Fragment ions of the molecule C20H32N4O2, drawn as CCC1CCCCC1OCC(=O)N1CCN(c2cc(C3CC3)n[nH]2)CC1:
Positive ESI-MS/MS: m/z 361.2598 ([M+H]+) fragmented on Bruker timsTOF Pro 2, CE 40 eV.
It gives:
69.0711, 3 [C5H9+]
150.1034, 20 [C8H12N3+]
178.0979, 2 [C9H12N3O+]
191.1299, 5 [C10H15N4+]
193.1459, 100 [C10H17N4+]
208.1090, 7
251.1511, 25 [C12H19N4O2+]
